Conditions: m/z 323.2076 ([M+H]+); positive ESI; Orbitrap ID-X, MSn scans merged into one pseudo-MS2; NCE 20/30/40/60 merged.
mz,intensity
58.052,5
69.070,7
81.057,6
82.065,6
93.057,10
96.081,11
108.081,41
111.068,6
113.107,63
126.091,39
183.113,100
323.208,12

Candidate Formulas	C16H26N4O3 (-0.5 ppm), C15H30O7 (+3.6 ppm), C9H23FN10O2 (+4.3 ppm); 10 CHNOPSFCl formulas within 5 ppm
Formula	C16H26N4O3
Fragments	183.113 C9H15N2O2+, 126.091 C7H12NO+, 113.107 C6H13N2+, 108.081 C7H10N+, 96.081 C6H10N+, 93.057 C6H7N+, 81.057 C5H7N+, 69.070 C5H9+
Smiles	CC(C)CCc1noc(CNC2C(=O)NCC23CCOCC3)n1
